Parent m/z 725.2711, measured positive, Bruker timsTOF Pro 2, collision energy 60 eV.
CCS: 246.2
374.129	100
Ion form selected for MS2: [2M+Na]+
Neutral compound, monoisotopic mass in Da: 351.1394
Which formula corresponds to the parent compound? C17H19F2N3O3
The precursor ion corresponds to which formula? C34H38F4N6NaO6+
What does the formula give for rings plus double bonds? 9
